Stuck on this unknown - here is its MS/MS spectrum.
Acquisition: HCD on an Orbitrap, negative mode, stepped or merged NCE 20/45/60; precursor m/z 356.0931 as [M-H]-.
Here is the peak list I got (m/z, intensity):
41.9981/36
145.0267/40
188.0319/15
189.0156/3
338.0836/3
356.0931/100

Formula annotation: C17H18F3NO2S
Annotation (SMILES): C(=O)(NCCC(CCO)c1ccsc1)c1cccc(C(F)(F)F)c1
